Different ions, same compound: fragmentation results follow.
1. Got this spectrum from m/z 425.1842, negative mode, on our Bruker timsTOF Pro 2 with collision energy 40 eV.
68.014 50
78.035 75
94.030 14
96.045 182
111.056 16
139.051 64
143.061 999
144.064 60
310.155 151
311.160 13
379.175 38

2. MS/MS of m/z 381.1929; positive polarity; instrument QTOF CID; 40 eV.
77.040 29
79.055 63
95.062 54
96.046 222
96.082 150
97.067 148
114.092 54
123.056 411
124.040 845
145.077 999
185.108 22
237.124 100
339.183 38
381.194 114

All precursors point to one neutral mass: 380.1860 from 425.1842 as [M+HCOO]-, 380.1856 from 381.1929 as [M+H]+.
formula: C21H24N4O3
fragments: from the [M+H]+ precursor, 145.077 C9H9N2+, 124.040 C6H6NO2+, 123.056 C6H7N2O+, 96.082 C6H10N+, 96.046 C5H6NO+
smiles: O=C(CCc1ccon1)NC1CC(Cn2ccnc2-c2ccccc2)CC1O
name: rac-N-[(1R,2R)-2-hydroxy-4-[(2-phenyl-1H-imidazol-1-yl)methyl]cyclopentyl]-3-(1,2-oxazol-3-yl)propanamide
